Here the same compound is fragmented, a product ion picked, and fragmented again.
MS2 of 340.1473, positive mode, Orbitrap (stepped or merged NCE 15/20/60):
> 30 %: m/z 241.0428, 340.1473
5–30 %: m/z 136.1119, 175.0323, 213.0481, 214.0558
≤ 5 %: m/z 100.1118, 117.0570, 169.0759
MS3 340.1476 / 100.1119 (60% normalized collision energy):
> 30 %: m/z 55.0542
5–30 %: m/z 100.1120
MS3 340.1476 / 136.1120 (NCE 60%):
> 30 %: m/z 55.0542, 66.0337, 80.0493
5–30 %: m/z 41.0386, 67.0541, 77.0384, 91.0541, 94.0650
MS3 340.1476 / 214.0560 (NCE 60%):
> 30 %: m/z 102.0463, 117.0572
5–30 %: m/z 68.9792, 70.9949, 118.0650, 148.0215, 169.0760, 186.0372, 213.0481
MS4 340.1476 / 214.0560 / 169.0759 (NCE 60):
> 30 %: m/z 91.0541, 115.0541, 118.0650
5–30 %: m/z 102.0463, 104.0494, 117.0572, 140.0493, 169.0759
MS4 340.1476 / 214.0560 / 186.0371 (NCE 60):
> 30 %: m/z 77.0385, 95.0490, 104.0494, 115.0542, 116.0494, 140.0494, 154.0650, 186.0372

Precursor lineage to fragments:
C19H22N3OS+, minus C13H8N2OS gives C6H14N+
C19H22N3OS+, minus C7H12NO gives C12H10N2S+, minus CHS gives C11H9N2+
C19H22N3OS+, minus C7H12NO gives C12H10N2S+, minus CH2N gives C11H8NS+
{"adduct": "[M+H]+", "formula": "C19H21N3OS", "smiles": "c1(-c2ccccc2)cn2c(CC(=O)N3CCC(C)CC3)csc2n1"}
